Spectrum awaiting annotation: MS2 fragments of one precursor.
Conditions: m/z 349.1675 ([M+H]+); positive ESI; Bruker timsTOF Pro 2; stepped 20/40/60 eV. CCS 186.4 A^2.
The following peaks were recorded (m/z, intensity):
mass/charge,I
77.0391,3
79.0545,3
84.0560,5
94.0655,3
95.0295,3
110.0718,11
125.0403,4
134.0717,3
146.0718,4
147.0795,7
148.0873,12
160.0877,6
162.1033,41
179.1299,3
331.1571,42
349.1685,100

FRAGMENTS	331.1571 C17H20FN4O2+, 148.0873 C8H10N3+, 146.0718 C8H8N3+, 110.0718 C5H8N3+, 84.0560 C3H6N3+
NEUTRAL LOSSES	H2O (water) to 331.1571
FORMULA	C17H21FN4O3
GROUPS	amide; alcohol; benzene ring; aryl fluoride
SMILES	Cn1cnnc1C1CC(O)C(CNC(=O)COc2ccc(F)cc2)C1
